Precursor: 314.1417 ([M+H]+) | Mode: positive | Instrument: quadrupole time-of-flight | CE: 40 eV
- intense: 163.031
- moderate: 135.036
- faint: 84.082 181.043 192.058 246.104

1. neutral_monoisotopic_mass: 313.1339
2. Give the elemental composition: C16H16FN5O
3. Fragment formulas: 163.031 C8H4FN2O+; 135.036 C7H4FN2+
4. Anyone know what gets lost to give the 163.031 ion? C8H13N3
5. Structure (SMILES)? c1c(F)cc(C(=O)N2CCCC(n3ccnc3)C2)c2nc[nH]c12
